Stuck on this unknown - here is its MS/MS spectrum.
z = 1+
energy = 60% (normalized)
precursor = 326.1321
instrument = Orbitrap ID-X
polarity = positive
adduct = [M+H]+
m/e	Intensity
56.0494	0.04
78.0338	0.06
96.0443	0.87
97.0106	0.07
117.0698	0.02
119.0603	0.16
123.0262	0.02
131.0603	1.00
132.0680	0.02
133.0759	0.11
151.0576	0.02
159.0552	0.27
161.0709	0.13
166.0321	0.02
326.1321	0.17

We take [M+H]+, so the intact neutral weighs 326.1321 - 1.0073 = 325.1248 Da.
Entry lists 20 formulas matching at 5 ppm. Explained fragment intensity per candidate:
C18H19N3OS -0.2 ppm, 100%
C10H15N9O4 +0.4 ppm, 97%
C15H17F2N3O3 +3.2 ppm, 95%
C15H20FN3O2S -3.7 ppm, 100%
Rather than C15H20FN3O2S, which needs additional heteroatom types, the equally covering C18H19N3OS is selected (-0.2 ppm, RDBE 11).
Candidate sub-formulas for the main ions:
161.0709 C9H9N2O+, loss of C9H11NS
159.0552 C9H7N2O+, loss of C9H13NS
131.0603 C8H7N2+, loss of C10H13NOS
119.0603 C7H7N2+, loss of C11H13NOS
96.0443 C5H6NO+, loss of C13H14N2S
Formula C18H19N3OS - structure Cc1nc2ccccn2c1C(=O)N1CCC(c2cccs2)CC1.
